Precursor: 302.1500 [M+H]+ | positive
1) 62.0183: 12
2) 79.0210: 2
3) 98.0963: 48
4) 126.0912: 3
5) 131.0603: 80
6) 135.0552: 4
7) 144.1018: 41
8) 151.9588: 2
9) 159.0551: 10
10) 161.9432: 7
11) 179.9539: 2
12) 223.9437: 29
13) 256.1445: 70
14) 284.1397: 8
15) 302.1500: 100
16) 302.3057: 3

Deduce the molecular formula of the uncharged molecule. C16H19N3O3
Identify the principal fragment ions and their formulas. 256.1445 C15H18N3O+; 159.0551 C9H7N2O+; 144.1018 C7H14NO2+; 131.0603 C8H7N2+; 98.0963 C6H12N+
Annotated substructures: carboxylic acid, amide, pyridine, piperidine, pyrazole
SMILES: CC1(C(=O)O)CCCN(C(=O)Cc2cnn3ccccc23)C1
Instrument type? Orbitrap ID-X
Energy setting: NCE 20
